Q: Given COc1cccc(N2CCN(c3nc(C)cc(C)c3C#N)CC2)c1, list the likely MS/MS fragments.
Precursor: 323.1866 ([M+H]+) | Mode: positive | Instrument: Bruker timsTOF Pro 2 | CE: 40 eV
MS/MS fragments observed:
W, up to 5%:
107.0736 [C7H9N+], 108.0578, 118.0660 [C8H8N+], 131.0613 [C8H7N2+], 134.0601 [C8H8NO+], 147.0925 [C9H11N2+], 159.0790, 173.0980
M, 5 to 30%:
106.0657 [C7H8N+], 119.0736 [C8H9N+], 135.0686, 150.0922 [C9H12NO+], 200.1188 [C12H14N3+]
S, over 30%:
174.1035 [C10H12N3+]
